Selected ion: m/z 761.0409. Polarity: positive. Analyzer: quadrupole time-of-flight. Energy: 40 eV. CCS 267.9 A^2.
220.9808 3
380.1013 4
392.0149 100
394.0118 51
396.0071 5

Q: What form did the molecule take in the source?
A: [2M+Na]+
Q: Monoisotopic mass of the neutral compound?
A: 369.0260
Q: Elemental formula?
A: C16H16ClNO3S2
